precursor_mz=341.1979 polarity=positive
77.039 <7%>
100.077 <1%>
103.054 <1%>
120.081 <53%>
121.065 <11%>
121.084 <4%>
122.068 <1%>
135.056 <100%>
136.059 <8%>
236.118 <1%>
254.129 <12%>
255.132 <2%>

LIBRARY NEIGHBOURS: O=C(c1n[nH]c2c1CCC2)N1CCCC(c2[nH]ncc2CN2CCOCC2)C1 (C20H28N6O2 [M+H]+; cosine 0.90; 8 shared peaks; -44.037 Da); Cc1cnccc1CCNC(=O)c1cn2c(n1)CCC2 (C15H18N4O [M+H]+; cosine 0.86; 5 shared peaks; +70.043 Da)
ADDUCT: [M+H]+
CANDIDATE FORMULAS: C19H24N4O2 (+2.1 ppm), C14H30FN2O4P (-6.2 ppm), C24H24N2 (-9.8 ppm); 39 CHNOPSFCl formulas within 10 ppm
FORMULA: C19H24N4O2
DIAGNOSTIC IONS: 77.039 = phenyl
SMILES: O=C(Nc1ccc(CCN2CCOCC2)cc1)c1cc(C2CC2)[nH]n1
INSTRUMENT: Bruker timsTOF Pro 2
COLLISION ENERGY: 40 eV
CCS: 192.7
